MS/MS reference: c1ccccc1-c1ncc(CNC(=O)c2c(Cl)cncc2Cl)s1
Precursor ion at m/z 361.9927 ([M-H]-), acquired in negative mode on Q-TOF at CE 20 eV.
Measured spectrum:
111.9866	7
145.9575	100	C5H2Cl2N-
160.0235	9	C9H6NS-
215.0284	6	C11H7N2OS-
